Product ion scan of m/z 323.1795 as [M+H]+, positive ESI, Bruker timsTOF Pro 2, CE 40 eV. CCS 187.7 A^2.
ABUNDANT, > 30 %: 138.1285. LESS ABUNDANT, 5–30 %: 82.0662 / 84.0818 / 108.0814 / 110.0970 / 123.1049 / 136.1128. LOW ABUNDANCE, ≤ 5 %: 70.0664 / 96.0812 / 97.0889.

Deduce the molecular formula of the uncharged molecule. C17H26N2O2S
Identified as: N-[4-(ethanesulfonyl)phenyl]-1-(2-methylprop-2-en-1-yl)piperidin-4-amine
Can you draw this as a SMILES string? C=C(C)CN1CCC(Nc2ccc(S(=O)(=O)CC)cc2)CC1
